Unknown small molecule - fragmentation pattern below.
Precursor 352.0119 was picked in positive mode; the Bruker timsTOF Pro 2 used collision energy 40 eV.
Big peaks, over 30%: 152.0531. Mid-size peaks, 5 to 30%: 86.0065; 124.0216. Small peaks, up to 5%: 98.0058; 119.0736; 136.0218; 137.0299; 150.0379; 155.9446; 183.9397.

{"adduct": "[M+H]+", "formula": "C14H14BrN3OS", "smiles": "O=C(NC1(c2nccs2)CCCC1)c1ccc(Br)cn1"}
